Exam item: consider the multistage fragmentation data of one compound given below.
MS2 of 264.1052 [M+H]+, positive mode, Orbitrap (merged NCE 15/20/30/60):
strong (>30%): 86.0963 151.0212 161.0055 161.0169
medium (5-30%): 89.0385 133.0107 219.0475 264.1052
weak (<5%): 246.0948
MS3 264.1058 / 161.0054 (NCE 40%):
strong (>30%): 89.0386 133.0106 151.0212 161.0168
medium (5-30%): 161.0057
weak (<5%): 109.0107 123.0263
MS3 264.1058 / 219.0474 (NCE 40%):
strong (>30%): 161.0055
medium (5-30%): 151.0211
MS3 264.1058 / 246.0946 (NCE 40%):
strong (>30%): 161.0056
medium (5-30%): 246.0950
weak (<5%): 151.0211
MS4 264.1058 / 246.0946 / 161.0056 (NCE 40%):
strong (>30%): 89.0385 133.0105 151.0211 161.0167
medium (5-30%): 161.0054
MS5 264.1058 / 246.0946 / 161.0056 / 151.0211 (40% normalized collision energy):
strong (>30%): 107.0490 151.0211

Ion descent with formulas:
C14H18NO2S+, minus C5H13NO gives C9H5OS+
C14H18NO2S+, minus C2H7N gives C12H11O2S+
C14H18NO2S+, minus H2O gives C14H16NOS+, minus C5H11N gives C9H5OS+
formula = C14H17NO2S
smiles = CCN(CC(C)O)C(=O)c1ccc2sccc2c1
